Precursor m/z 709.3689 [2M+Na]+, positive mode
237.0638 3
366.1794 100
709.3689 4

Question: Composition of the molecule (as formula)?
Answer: C19H25N3O3
Question: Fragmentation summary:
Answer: 366.1794 C19H25N3NaO3+, 237.0638 C12H10N2NaO2+
Question: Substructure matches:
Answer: alcohol, urea, benzene ring, piperidine
Question: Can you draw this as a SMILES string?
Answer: Cc1ccc(-c2nc(CNC(=O)N3CCC(C)(CO)CC3)co2)cc1
Question: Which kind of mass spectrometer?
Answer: Bruker timsTOF Pro 2
Question: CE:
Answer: stepped 20/40/60 eV
Question: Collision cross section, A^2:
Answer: 263.2
